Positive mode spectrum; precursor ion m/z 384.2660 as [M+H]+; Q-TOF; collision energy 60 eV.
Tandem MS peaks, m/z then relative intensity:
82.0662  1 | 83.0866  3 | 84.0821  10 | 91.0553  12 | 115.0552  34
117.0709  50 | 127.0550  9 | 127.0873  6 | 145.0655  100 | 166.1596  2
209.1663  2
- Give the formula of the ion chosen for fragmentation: C23H34N3O2+
- Dominant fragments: 145.0655 C10H9O+, 117.0709 C9H9+, 115.0552 C9H7+
- What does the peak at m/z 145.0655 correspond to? C10H9O+
- Identify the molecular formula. C23H33N3O2
- RDBE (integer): 9
- Compound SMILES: CC(c1cc2ccccc2o1)N(C)C(=O)NC1CCN(C2CCCCC2)CC1
